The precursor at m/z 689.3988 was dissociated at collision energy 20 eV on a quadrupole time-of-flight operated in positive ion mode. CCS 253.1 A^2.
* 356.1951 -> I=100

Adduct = [2M+Na]+
Formula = C18H27N3O3
Fragments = 356.1951 C18H27N3NaO3+
